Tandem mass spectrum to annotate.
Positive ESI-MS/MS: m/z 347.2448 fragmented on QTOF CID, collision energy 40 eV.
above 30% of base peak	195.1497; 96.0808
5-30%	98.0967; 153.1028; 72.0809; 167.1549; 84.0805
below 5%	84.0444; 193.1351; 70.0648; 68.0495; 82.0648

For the [M+H]+ case the neutral comes to 347.2448 - 1.0073 = 346.2375 Da.
Got 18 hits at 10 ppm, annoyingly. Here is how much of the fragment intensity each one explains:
C16H31FN4O3 -1.4 ppm, 100%
C19H30N4O2 +1.9 ppm, 100%
C17H35N2O3P -2.9 ppm, 99%
C12H27FN10O +6.3 ppm, 100%
Equal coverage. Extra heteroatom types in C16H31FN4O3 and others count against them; C19H30N4O2 stands (+1.9 ppm, RDBE 7).
My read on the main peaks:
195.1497 C11H19N2O+, loss of C8H12N2O
153.1028 C8H13N2O+, loss of C11H18N2O
98.0967 C6H12N+, loss of C13H19N3O2
96.0808 C6H10N+, loss of C13H21N3O2
72.0809 C4H10N+, loss of C15H21N3O2
Name: 3-({2-[(dimethylamino)methyl]pyridin-4-yl}oxy)-1'-(propan-2-yl)-[1,3'-bipyrrolidin]-2'-one; Formula: C19H30N4O2; SMILES: CC(C)N1CCC(N2CCC(Oc3ccnc(CN(C)C)c3)C2)C1=O
